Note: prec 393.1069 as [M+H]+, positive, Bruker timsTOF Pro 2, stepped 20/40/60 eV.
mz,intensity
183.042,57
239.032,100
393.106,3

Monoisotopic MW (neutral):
392.0984
Possible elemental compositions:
C14H19ClF2N6OS (-0.4 ppm), C19H15F3N2O4 (+3.1 ppm), C12H20F4N4O2S2 (+8.3 ppm); 189 CHNOPSFCl formulas within 10 ppm
Write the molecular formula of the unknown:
C19H15F3N2O4
Peak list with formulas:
239.032 C12H6F3O2+, 183.042 C10H6F3+
Please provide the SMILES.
O=C1CC(N(C(=O)c2ccc(-c3cccc(C(F)(F)F)c3)o2)C2CC2)C(=O)N1
Compound:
N-cyclopropyl-N-(2,5-dioxopyrrolidin-3-yl)-5-[3-(trifluoromethyl)phenyl]furan-2-carboxamide
